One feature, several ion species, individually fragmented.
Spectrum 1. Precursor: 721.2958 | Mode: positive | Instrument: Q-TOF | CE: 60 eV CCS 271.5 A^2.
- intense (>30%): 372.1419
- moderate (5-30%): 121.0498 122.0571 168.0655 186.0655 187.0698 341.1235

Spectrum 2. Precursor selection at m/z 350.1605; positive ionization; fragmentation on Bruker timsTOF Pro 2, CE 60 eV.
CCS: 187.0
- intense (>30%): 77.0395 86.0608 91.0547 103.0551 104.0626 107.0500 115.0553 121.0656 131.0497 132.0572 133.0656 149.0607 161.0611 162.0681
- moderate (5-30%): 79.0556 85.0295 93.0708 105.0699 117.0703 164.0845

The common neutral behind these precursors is 349.1533 from 721.2958 as [2M+Na]+, 349.1532 from 350.1605 as [M+H]+.
Formula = C18H23NO6
Fragments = from the [M+H]+ precursor, 149.0607 C9H9O2+, 131.0497 C9H7O+, 121.0656 C8H9O+, 104.0626 C8H8+, 103.0551 C8H7+
Smiles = O=C(COc1ccc(C=CC)cc1OC)N1CCOC(CC(=O)O)C1
